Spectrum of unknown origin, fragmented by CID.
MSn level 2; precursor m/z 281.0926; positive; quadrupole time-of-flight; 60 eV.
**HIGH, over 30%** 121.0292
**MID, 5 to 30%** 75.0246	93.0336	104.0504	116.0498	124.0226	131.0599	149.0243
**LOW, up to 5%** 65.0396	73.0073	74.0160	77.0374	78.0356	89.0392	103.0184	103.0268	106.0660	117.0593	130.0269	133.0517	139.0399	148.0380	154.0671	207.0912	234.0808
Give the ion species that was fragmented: [M+H]+
Formula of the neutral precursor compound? C16H12N2O3
Annotated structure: O=C(O)c1cccc(C(=O)Nc2ccc3[nH]ccc3c2)c1
